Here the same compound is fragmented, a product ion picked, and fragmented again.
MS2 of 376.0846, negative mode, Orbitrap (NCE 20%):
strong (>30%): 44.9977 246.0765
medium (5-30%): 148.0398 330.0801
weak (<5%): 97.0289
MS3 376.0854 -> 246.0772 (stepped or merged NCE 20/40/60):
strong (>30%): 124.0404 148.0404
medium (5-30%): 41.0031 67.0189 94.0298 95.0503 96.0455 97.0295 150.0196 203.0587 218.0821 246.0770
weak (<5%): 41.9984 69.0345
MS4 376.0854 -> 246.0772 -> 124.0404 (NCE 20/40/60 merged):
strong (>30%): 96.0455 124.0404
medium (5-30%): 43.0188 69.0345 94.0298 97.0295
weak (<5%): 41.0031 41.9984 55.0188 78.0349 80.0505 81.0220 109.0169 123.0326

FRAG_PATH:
C18H18NO6S- -(C5H6O2S)-> C13H12NO4- -(C7H6O2)-> C6H6NO2-
Q: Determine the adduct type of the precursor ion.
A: [M+HCOO]-
Q: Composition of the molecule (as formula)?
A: C17H17NO4S
Q: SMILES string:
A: Cc1cc(C(=O)NCC(O)(c2ccoc2)c2cccs2)c(C)o1
